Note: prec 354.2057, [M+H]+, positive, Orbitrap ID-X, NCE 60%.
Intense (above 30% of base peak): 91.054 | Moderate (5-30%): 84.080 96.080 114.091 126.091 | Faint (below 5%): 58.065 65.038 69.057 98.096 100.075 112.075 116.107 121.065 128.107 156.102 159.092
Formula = C22H27NO3
Smiles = Cc1ccccc1OCC(=O)N1CCCC(COCc2ccccc2)C1
